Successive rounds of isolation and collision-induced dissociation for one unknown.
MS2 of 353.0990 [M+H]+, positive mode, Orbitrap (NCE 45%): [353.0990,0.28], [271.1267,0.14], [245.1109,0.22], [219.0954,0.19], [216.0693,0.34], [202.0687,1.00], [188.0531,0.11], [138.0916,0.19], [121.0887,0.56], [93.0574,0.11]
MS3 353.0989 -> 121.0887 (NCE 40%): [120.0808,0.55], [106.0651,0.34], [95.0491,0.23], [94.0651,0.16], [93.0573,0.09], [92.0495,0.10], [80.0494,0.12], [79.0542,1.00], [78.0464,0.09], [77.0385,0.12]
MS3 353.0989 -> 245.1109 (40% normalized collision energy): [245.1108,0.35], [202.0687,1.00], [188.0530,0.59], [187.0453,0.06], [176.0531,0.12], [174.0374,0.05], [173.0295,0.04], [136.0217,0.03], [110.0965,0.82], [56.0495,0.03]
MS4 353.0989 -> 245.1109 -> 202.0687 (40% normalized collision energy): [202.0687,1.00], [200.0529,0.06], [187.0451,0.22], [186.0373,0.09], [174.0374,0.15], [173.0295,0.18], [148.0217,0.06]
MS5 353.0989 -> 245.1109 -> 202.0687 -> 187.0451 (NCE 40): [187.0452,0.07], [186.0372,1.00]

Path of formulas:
C16H21N2O3S2+ -(C8H10NO3S2)-> C8H11N+
C16H21N2O3S2+ -(C2H4O3S)-> C14H17N2S+ -(C2H5N)-> C12H12NS+ -(CH3)-> C11H9NS+
Elemental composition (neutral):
C16H20N2O3S2
Resolved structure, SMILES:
O=S1(=O)CC(O)C(N2CCC(c3nc4ccccc4s3)CC2)C1
